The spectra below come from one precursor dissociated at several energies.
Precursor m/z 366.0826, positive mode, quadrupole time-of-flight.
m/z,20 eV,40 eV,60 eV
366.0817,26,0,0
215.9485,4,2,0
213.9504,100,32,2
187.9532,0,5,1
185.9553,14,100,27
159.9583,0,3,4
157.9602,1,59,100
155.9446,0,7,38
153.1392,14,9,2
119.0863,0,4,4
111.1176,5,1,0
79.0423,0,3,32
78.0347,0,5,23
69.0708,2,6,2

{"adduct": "[M+H]+", "fragments": "185.9553 C6H5BrNO+, 157.9602 C5H5BrN+, 155.9446 C5H3BrN+, 153.1392 C9H17N2+, 79.0423 C5H5N+, 78.0347 C5H4N+", "formula": "C16H20BrN3O2", "smiles": "CC1CC(C)CC(c2noc(Cn3cc(Br)ccc3=O)n2)C1"}
